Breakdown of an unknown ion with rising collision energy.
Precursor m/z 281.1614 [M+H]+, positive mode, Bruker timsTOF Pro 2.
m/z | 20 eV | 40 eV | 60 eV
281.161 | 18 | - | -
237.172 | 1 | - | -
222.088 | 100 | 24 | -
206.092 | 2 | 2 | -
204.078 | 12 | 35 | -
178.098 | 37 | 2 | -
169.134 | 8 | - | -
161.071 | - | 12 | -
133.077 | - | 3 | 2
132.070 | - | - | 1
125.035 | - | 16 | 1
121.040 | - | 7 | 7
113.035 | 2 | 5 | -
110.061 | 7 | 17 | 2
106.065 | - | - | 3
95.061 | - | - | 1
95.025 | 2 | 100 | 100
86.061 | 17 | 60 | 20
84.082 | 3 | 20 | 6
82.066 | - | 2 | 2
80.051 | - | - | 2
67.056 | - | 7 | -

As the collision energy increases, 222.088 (C10H12N3O3+) gives way to 95.025 (C4H3N2O+) as the dominant ion.
{"fragments": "222.088 C10H12N3O3+, 204.078 C10H10N3O2+, 178.098 C9H12N3O+, 161.071 C9H9N2O+, 125.035 C5H5N2O2+, 110.061 C6H8NO+, 95.025 C4H3N2O+, 86.061 C4H8NO+", "formula": "C13H20N4O3", "smiles": "CCN(C)C(=O)N1CCC(n2ccc(C(=O)O)n2)CC1", "name": "1-{1-[ethyl(methyl)carbamoyl]piperidin-4-yl}-1H-pyrazole-3-carboxylic acid"}
